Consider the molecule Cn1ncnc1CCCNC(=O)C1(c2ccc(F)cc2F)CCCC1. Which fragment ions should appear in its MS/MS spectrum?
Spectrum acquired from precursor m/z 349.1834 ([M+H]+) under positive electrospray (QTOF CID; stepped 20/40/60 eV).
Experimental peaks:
#mz	height [%]
124.0872	16
127.0359	100
181.0827	32
349.1843	53
